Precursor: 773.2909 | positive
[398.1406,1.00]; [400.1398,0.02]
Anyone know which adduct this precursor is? [2M+Na]+. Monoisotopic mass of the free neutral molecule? 375.1504. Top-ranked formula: C20H25NO4S. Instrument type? Bruker timsTOF Pro 2. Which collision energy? stepped 20/40/60 eV. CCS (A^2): 265.1.
